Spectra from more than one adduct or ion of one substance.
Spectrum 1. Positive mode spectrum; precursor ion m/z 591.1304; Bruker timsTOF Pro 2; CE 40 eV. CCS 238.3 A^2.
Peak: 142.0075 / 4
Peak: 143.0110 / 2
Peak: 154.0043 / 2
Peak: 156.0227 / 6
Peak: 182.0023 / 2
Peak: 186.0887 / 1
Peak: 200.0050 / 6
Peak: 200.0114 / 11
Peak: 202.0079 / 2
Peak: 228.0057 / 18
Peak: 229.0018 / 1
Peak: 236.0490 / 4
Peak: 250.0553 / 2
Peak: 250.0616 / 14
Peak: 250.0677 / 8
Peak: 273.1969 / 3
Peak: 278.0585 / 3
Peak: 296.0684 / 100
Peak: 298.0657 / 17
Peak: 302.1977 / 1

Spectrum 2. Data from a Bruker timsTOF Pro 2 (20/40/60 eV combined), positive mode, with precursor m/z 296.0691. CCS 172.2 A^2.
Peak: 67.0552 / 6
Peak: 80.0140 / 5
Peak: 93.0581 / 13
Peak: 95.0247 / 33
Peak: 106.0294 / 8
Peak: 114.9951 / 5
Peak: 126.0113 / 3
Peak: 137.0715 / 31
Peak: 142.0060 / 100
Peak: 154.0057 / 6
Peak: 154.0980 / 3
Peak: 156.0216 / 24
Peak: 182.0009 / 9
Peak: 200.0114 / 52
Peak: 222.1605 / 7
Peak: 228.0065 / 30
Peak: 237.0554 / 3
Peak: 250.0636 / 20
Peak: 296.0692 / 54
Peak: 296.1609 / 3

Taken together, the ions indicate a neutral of 295.0616 from 591.1304 as [2M+H]+; 295.0618 from 296.0691 as [M+H]+.
- Provide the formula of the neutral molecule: C14H14ClNO4
- Which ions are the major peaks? from the [M+H]+ precursor, 250.0636 C13H13ClNO2+, 228.0065 C9H7ClNO4+, 200.0114 C8H7ClNO3+, 156.0216 C7H7ClNO+, 142.0060 C6H5ClNO+
- What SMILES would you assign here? O=C(O)COc1ccc(NC(=O)C2CC=CC2)cc1Cl
- Structure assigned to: 2-[2-chloro-4-(cyclopent-3-ene-1-amido)phenoxy]acetic acid
